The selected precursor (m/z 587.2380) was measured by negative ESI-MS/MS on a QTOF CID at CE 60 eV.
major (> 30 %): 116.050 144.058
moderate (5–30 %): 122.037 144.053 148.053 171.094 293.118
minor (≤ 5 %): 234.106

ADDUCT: [2M-H]-
NEUTRAL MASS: 294.1229
FORMULA: C15H14N6O
PRECURSOR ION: C30H27N12O2-
FRAGMENTS: 293.118 C15H13N6O-, 171.094 C11H11N2-, 148.053 C7H6N3O-, 144.058 C8H6N3-, 122.037 C5H4N3O-
SMILES: O=C(c1cc[nH]n1)N1CC(n2cc(-c3ccccc3)nn2)C1
